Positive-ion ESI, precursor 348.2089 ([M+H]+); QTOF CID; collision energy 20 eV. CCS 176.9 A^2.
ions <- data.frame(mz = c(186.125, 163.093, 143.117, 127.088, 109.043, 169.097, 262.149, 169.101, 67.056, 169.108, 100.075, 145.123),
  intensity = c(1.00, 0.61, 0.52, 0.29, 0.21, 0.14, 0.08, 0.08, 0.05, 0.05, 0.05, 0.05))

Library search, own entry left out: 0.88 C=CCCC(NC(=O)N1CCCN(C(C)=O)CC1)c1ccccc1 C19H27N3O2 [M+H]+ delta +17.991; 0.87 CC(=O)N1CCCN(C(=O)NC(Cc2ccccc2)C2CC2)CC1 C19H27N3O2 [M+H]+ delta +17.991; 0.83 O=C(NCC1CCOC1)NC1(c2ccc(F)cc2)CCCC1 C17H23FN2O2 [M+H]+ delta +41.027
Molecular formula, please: C19H26FN3O2
Elemental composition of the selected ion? C19H27FN3O2+
Characteristic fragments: 109.043 = fluorobenzyl
Q: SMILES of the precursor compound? CC(=O)N1CCCN(C(=O)NC(c2ccc(F)cc2)C2CCC2)CC1
